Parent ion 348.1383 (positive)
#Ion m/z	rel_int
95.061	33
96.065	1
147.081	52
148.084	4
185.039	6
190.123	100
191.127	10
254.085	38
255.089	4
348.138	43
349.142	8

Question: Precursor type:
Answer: [M+H]+
Question: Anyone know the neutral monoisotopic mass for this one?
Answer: 347.1304
Question: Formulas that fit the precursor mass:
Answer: C17H21N3O3S (+1.9 ppm), C15H23F2N3S2 (+2.5 ppm), C13H25F3NO2PS (+4.2 ppm), C11H24Cl2FN5O2 (+5.5 ppm); 71 CHNOPSFCl formulas within 10 ppm
Question: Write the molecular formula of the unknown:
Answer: C17H21N3O3S
Question: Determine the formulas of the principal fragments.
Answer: 254.085 C12H16NO3S+; 190.123 C12H16NO+; 147.081 C10H11O+; 95.061 C5H7N2+
Question: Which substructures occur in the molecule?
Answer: amide; sulfonamide; benzene ring; pyridine
Question: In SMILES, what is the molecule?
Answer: CC(C)c1ccc(C(=O)NCCS(=O)(=O)Nc2ccccn2)cc1
Question: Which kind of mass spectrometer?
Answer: Bruker timsTOF Pro 2
Question: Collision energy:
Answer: 20 eV
Question: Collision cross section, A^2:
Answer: 187.5
